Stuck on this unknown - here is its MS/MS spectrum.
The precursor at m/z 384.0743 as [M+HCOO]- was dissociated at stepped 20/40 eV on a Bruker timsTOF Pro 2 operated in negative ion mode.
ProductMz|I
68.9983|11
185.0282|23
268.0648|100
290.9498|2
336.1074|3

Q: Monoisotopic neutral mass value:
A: 339.0752
Q: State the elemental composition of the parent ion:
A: C14H17F3NO6S-
Q: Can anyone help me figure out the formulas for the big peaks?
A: 268.0648 C12H14NO4S-; 185.0282 C8H9O3S-
Q: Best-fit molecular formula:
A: C13H16F3NO4S
Q: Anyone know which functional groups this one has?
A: alcohol, methoxy, sulfonamide, benzene ring, pyrrolidine, trifluoromethyl
Q: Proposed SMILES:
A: COc1ccc(C)cc1S(=O)(=O)N1CCC(O)(C(F)(F)F)C1
Q: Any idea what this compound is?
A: 1-(2-methoxy-5-methylbenzenesulfonyl)-3-(trifluoromethyl)pyrrolidin-3-ol
